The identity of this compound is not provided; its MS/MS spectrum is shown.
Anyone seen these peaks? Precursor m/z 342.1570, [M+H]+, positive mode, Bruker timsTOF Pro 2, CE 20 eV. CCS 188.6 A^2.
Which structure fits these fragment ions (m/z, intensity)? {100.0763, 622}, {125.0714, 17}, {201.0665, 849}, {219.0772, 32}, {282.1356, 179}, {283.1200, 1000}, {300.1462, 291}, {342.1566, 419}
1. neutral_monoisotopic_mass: 341.1488
2. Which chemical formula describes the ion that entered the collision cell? C17H20N5O3+
3. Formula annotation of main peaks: 300.1462 C15H18N5O2+; 283.1200 C15H15N4O2+; 282.1356 C15H16N5O+; 100.0763 C5H10NO+
4. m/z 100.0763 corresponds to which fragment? C5H10NO+
5. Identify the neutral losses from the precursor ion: C2H2O (ketene) to 300.1462
6. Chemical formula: C17H19N5O3
7. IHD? 11
8. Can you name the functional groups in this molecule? amide, methoxy, benzene ring, pyrazole
9. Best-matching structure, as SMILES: COc1cccc(-c2cc(-c3nc(C(C)(C)NC(C)=O)no3)[nH]n2)c1
